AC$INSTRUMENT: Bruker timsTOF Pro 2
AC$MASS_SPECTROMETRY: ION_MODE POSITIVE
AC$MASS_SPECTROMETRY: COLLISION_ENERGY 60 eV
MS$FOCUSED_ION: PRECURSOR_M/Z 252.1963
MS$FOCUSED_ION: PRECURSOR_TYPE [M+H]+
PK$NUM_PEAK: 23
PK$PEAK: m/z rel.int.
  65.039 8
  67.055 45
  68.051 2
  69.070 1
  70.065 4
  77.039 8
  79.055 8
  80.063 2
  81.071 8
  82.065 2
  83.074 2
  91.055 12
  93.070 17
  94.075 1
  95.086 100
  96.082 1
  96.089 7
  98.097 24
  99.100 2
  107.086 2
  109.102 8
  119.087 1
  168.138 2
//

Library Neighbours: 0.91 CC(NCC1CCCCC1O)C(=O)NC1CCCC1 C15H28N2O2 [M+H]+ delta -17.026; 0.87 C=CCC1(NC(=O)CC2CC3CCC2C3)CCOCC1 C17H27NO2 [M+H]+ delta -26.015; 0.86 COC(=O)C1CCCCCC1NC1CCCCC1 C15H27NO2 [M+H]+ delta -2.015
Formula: C15H25NO2
Precursor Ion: C15H26NO2+
Smiles: CN(C(=O)CC1CC2CCC1C2)C1(CO)CCC1
